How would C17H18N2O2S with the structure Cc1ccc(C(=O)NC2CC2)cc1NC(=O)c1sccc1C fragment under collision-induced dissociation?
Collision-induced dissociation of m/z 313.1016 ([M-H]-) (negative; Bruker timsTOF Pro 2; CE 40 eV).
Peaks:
97.012 (100), 132.046 (27), 70.996 (17), 215.082 (15), 96.005 (4)
Collision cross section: 180.2
